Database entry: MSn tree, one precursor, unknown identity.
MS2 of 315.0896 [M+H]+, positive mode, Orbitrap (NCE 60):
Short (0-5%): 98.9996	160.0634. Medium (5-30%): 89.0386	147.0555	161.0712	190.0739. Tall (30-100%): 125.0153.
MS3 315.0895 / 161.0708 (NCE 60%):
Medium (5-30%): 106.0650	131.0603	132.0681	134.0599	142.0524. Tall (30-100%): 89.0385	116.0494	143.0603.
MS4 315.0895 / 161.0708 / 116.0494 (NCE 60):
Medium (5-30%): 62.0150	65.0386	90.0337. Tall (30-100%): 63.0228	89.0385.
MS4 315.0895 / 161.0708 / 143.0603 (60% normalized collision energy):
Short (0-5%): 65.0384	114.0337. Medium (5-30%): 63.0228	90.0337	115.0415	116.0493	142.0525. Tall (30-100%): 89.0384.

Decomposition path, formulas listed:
C17H16ClN2O2+, minus C8H7ClO gives C9H9N2O+, minus CH3NO gives C8H6N+
C17H16ClN2O2+, minus C8H7ClO gives C9H9N2O+, minus H2O gives C9H7N2+
What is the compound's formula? C17H15ClN2O2. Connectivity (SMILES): COc1cc(N)c2nc(OCc3cccc(Cl)c3)ccc2c1.
